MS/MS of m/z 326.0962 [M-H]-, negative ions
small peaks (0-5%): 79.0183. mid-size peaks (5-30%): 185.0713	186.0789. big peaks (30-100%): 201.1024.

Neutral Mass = 327.1041
Formula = C17H17N3O2S
Precursor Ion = C17H16N3O2S-
Name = 4-tert-butyl-N-[5-(2-furyl)-1,3,4-thiadiazol-2-yl]benzamide
Smiles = CC(C)(C)c1ccc(C(=O)Nc2nnc(-c3ccco3)s2)cc1
Instrument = Orbitrap ID-X
Collision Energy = 60% (normalized)
